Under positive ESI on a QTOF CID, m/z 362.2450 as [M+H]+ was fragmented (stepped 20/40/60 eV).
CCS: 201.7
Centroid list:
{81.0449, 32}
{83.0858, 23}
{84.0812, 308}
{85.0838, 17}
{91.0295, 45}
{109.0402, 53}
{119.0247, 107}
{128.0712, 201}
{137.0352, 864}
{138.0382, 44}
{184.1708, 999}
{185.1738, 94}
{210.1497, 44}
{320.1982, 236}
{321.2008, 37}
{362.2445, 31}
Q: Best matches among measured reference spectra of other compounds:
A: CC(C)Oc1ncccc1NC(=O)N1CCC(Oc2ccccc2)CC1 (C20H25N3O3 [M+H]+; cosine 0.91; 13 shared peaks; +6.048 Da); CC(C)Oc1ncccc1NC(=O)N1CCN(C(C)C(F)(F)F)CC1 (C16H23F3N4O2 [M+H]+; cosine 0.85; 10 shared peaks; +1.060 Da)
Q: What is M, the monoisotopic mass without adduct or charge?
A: 361.2365
Q: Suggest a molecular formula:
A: C20H31N3O3
Q: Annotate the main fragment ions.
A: 320.1982 C17H26N3O3+, 184.1708 C11H22NO+, 137.0352 C6H5N2O2+, 128.0712 C6H10NO2+, 84.0812 C5H10N+
Q: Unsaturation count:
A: 7
Q: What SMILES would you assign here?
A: CC(C)Oc1ncccc1NC(=O)N1CCC(OCC2CCCC2)CC1
Q: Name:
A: 4-(cyclopentylmethoxy)-N-[2-(propan-2-yloxy)pyridin-3-yl]piperidine-1-carboxamide
